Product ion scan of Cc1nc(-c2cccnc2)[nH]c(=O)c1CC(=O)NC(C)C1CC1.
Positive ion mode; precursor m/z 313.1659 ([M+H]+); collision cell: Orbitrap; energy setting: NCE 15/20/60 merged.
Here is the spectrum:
TALL, > 30 %: m/z 158.084	200.082	228.077
MEDIUM, 5–30 %: m/z 55.018	96.044	157.076	185.059	313.166
